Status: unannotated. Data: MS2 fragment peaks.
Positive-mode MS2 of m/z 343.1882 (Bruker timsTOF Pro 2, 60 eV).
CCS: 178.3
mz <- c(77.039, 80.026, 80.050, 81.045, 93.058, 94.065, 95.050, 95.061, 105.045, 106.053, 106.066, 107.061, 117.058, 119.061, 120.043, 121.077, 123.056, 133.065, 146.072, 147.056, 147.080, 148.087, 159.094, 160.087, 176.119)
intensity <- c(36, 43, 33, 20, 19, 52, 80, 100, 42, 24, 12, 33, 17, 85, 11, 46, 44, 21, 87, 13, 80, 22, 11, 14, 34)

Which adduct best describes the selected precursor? [M+H]+
Mass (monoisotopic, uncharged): 342.1804
What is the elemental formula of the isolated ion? C17H23N6O2+
Product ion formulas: 146.072 C8H8N3+, 119.061 C7H7N2+, 95.061 C5H7N2+
Fragment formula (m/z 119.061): C7H7N2+
Loss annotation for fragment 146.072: C9H15N3O2
Assigned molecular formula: C17H22N6O2
Anyone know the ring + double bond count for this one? 10
What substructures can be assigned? lactam; methoxy; secondary amine; pyrazole
Enter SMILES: COc1ccc(CNC2CC(=O)N(C3CC3)C2c2ccnn2C)nn1
Compound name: (4R,5R)-1-cyclopropyl-4-{[(6-methoxypyridazin-3-yl)methyl]amino}-5-(1-methyl-1H-pyrazol-5-yl)pyrrolidin-2-one
